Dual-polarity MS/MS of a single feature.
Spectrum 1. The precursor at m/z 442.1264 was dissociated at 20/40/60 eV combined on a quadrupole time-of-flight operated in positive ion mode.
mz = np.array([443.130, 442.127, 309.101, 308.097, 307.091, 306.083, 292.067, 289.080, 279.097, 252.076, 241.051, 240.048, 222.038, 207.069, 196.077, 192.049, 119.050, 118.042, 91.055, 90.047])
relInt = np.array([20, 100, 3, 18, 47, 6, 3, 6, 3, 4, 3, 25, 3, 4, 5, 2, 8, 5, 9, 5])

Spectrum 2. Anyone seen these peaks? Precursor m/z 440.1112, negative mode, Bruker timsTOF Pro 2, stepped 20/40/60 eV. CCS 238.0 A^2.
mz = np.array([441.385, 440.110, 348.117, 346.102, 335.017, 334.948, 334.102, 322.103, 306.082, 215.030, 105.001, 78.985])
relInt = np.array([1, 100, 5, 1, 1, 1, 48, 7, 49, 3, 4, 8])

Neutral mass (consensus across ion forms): 441.1191 from 442.1264 as [M+H]+, 441.1185 from 440.1112 as [M-H]-
What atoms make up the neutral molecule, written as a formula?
C22H23N3O3S2
Exercise: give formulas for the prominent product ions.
from the [M-H]- precursor, 348.117 C20H18N3OS-, 334.102 C19H16N3OS-, 322.103 C18H16N3OS-, 306.082 C18H14N2OS-, 78.985 CH3O2S-
Report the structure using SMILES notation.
O=C(Nc1ccc2nc(C3CC3)sc2c1)c1cccc(CN2CCS(=O)(=O)CC2)c1
